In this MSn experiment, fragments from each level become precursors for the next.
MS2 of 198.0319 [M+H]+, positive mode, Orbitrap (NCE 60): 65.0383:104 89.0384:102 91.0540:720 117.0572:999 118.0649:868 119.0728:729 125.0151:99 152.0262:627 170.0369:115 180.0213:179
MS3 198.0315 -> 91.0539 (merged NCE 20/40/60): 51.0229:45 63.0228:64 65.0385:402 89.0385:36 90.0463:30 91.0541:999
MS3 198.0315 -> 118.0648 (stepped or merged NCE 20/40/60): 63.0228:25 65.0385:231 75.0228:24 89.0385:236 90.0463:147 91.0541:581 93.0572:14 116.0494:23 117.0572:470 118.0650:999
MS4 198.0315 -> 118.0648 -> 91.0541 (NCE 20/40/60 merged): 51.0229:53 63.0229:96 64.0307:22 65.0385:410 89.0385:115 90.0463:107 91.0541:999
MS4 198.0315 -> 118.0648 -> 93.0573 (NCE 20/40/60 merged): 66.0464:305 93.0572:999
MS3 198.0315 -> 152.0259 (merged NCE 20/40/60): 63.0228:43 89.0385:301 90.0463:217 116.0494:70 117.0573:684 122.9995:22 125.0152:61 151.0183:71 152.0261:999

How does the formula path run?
C9H9ClNO2+ -(C2H2ClNO2)-> C7H7+
C9H9ClNO2+ -(CHClO2)-> C8H8N+ -(CHN)-> C7H7+
C9H9ClNO2+ -(CHClO2)-> C8H8N+ -(C2H)-> C6H7N+
C9H9ClNO2+ -(CH2O2)-> C8H7ClN+
Q: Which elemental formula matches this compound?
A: C9H8ClNO2
Q: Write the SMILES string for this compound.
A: O=C(O)c1cc2c(cc1Cl)NCC2
